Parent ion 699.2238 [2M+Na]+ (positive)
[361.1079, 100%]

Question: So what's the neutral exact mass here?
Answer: 338.1179
Question: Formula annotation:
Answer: C18H15FN4O2
Question: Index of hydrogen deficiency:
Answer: 13
Question: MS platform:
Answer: Bruker timsTOF Pro 2
Question: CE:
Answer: 20 eV
Question: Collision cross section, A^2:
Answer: 251.5
